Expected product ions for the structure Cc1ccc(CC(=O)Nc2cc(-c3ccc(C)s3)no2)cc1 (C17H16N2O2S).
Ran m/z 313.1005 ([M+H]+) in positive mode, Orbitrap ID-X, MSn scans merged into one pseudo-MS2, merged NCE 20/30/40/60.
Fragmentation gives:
MZ           Int. %       annotation
======================================
85.0105      17           C4H5S+
94.0649      21
105.0696     18           C8H9+
136.0214     54           C7H6NS+
138.0370     41           C7H8NS+
164.0164     27           C8H6NOS+
181.0430     100          C8H9N2OS+
313.1007     23           C17H17N2O2S+
